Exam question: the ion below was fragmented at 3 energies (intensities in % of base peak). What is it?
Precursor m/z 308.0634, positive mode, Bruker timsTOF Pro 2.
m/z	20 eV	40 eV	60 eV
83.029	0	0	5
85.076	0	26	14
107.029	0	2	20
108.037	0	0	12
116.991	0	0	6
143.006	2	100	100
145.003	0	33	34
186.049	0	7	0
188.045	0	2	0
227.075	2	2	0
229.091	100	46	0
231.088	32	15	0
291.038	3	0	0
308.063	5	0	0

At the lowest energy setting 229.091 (C11H15ClFN2+) is the base peak; at the highest, 143.006 (C7H5ClF+) is.
{"adduct": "[M+H]+", "fragments": "229.091 C11H15ClFN2+, 143.006 C7H5ClF+, 108.037 C7H5F+, 107.029 C7H4F+, 85.076 C4H9N2+", "formula": "C11H15ClFN3O2S", "smiles": "NS(=O)(=O)N1CCN(Cc2cc(F)ccc2Cl)CC1"}
